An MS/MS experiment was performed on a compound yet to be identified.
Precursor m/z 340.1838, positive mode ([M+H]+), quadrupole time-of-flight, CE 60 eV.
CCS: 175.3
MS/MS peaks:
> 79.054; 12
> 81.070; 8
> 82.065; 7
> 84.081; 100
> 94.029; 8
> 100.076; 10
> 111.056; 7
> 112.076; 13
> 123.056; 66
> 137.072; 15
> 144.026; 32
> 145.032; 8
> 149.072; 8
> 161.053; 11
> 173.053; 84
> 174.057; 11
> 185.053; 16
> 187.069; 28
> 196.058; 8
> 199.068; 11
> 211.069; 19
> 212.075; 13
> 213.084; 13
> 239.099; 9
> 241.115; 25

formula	C17H23F2N3O2
smiles	O=C1CCCCN1CC1CCN(c2ccc(OC(F)F)cn2)CC1
